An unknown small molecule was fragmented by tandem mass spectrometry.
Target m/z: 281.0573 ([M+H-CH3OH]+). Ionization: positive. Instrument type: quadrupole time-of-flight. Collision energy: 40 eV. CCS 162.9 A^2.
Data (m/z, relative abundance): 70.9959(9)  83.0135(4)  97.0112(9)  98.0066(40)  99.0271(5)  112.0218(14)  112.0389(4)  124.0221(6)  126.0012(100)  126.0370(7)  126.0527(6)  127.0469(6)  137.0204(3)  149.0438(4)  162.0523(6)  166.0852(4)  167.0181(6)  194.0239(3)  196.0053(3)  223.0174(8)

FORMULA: C11H15F3N2O3S
GROUPS: amide; methoxy; thiazole; trifluoromethyl
SMILES: COCCN(CC(F)(F)F)C(=O)c1scnc1COC
